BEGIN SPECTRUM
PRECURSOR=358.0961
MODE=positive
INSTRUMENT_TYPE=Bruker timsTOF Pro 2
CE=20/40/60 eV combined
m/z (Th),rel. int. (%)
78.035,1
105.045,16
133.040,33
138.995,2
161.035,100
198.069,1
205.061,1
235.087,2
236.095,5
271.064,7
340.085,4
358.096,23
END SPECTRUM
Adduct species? [M+H]+
Which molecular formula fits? C18H16ClN3O3
Deduced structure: O=C(c1ccc2[nH]c(=O)[nH]c2c1)N1CCOC(c2ccc(Cl)cc2)C1
